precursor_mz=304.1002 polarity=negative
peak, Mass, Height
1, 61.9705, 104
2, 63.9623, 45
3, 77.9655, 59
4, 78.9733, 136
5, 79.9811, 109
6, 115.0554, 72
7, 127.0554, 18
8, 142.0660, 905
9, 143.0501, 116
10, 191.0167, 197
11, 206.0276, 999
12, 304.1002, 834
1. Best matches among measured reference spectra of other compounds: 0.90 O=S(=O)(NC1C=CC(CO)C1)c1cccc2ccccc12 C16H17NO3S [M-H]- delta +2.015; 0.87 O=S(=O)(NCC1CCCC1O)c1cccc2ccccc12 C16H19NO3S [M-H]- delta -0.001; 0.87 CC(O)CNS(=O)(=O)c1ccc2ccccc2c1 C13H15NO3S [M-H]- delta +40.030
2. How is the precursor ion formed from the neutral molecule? [M-H]-
3. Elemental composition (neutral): C16H19NO3S
4. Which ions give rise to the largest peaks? 206.0276 C10H8NO2S-; 191.0167 C10H7O2S-; 79.9811 H2NO2S-; 78.9733 HNO2S-; 77.9655 NO2S-; 63.9623 O2S-; 61.9705 NOS-
5. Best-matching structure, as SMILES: O=S(=O)(NCC1(O)CCCC1)c1ccc2ccccc2c1
6. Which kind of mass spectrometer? Orbitrap ID-X, MSn scans merged into one pseudo-MS2
7. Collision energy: merged NCE 20/40/45/60
